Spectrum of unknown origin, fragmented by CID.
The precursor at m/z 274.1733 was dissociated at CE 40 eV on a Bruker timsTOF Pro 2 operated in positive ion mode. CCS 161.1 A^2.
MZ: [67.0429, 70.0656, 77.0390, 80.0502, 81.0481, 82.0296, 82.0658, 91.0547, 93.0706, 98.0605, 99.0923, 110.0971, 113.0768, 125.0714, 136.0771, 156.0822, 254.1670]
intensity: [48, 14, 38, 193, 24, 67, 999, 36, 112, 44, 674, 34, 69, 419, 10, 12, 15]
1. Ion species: [M+H]+
2. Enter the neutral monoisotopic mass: 273.1653
3. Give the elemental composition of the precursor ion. C13H22F2N3O+
4. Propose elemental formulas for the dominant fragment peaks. 125.0714 C6H9N2O+; 113.0768 C7H10F+; 99.0923 C5H11N2+; 82.0658 C5H8N+; 82.0296 C4H4NO+
5. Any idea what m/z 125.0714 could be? C6H9N2O+
6. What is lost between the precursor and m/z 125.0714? C7H13F2N
7. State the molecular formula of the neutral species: C13H21F2N3O
8. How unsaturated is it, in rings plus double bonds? 4
9. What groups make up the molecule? secondary amine, urea, piperazine, pyrrolidine
10. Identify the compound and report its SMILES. O=C(NCCC1CCCC1(F)F)N1CC2CC1CN2
